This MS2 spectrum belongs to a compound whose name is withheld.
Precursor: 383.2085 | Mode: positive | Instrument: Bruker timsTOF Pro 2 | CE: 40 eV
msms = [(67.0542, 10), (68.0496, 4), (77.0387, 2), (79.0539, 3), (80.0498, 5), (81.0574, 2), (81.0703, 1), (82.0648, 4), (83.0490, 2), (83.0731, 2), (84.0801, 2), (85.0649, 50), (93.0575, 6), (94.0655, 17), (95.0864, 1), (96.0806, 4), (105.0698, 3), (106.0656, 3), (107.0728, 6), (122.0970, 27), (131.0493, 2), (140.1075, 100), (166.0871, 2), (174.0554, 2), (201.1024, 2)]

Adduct [M+H]+ -> M = 383.2085 - 1.0073 = 382.2012 Da
62 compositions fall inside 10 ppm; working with C21H26N4O3 (+1.9 ppm; RDBE 11).
Main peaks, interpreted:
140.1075 C8H14NO+, loss of C13H13N3O2
122.0970 C8H12N+, loss of C13H15N3O3
94.0655 C6H8N+, loss of C15H19N3O3
85.0649 C5H9O+, loss of C16H18N4O2
67.0542 C5H7+, loss of C16H20N4O3
Fragment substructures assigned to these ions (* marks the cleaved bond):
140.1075 *N(CC#C)CC1CCCO1
85.0649 *CC1CCCO1
Taken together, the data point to 1-{2-[4-(3-ethyl-1,2,4-oxadiazol-5-yl)phenyl]ethyl}-3-[(oxolan-2-yl)methyl]-3-(prop-2-yn-1-yl)urea (C21H26N4O3; C#CCN(CC1CCCO1)C(=O)NCCc1ccc(-c2nc(CC)no2)cc1).
Isomers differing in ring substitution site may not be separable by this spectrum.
